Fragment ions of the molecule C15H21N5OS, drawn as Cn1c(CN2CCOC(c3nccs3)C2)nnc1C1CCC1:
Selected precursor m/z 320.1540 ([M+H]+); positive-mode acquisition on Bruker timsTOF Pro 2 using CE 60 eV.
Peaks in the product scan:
BEGIN PEAKS
112.0224 100%
98.0610 58%
100.0227 13%
122.0724 9%
86.0071 8%
84.0458 6%
183.0595 6%
98.0069 6%
153.0491 6%
124.0228 5%
110.0725 5%
155.0646 5%
110.0065 4%
126.0379 4%
END PEAKS
